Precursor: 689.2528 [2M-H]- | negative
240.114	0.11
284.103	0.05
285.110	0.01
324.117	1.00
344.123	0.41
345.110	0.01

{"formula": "C15H18F3N3O3", "name": "6-{3-[(3,3,3-trifluoropropanamido)methyl]piperidin-1-yl}pyridine-2-carboxylic acid", "smiles": "O=C(CC(F)(F)F)NCC1CCCN(c2cccc(C(=O)O)n2)C1", "instrument": "Bruker timsTOF Pro 2", "collision_energy": "40 eV", "ccs": "255.3"}
